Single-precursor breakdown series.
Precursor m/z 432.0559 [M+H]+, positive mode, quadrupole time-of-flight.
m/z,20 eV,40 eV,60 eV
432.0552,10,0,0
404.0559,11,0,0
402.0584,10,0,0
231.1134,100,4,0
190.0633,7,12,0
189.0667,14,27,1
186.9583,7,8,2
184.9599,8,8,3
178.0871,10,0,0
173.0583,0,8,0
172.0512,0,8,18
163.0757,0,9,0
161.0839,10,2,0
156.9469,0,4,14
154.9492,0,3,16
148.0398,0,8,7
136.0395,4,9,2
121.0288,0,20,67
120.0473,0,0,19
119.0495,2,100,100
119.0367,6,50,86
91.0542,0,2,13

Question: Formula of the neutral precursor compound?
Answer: C19H18BrN3O4
Question: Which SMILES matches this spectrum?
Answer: CC(C)Oc1ccc(-c2nonc2NC(=O)COc2ccc(Br)cc2)cc1
